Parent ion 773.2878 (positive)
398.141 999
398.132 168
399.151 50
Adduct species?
[2M+Na]+
Empirical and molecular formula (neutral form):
C18H19F2N5O2
Instrument:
Bruker timsTOF Pro 2
Collision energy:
40 eV
